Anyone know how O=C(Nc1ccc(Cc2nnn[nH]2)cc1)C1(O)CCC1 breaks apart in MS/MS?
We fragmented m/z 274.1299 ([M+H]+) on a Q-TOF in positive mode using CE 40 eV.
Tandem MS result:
91.055; 2 / 106.066; 100 / 118.066; 5 / 119.074; 3 / 130.066; 12 / 132.046; 9 / 143.074; 2 / 144.081; 10 / 158.061; 4 / 158.097; 21 / 172.076; 3 / 186.092; 50
CCS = 170.9
